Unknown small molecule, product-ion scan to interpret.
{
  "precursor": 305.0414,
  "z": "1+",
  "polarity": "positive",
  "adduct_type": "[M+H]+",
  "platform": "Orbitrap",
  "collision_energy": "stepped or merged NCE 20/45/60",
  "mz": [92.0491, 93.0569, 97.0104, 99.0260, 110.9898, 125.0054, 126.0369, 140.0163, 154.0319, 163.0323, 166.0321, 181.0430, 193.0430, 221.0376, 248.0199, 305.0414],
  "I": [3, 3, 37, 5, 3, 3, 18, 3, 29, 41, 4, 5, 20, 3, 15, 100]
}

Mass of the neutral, [M+H]+ basis: 305.0414 - 1.0073 = 304.0341 Da
5 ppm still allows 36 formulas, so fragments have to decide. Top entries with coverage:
C14H12N2O2S2 +0.3 ppm, 100%
C9H13ClN6S2 +3.2 ppm, 97%
C11H13FN2O3S2 -3.4 ppm, 100%
Coverage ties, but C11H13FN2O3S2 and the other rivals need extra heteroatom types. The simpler C14H12N2O2S2 is right (+0.3 ppm; RDBE 10).
What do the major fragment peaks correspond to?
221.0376 C10H9N2O2S+, loss of C4H4S
193.0430 C9H9N2OS+, loss of C5H4OS
181.0430 C8H9N2OS+, loss of C6H4OS
163.0323 C8H7N2S+, loss of C6H6O2S
125.0054 C6H5OS+, loss of C8H8N2OS
99.0260 C5H7S+, loss of C9H6N2O2S
97.0104 C5H5S+, loss of C9H8N2O2S
Correct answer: c1nc2sc(C)c(C)c2c(=O)n1CC(=O)c1cccs1 with formula C14H12N2O2S2
